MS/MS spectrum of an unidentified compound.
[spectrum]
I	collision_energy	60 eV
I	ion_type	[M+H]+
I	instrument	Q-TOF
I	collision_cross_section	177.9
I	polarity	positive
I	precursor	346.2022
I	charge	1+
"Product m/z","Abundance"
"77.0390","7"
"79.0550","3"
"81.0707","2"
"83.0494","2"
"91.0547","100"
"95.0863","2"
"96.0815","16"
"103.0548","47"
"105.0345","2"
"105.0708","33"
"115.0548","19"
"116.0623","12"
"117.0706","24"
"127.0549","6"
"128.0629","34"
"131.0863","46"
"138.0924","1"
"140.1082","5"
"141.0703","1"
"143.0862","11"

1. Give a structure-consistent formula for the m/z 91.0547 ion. C7H7+
2. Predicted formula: C20H27NO4
3. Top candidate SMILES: O=C(O)CCC1CCCN(C(=O)C2(c3ccccc3)CCOCC2)C1
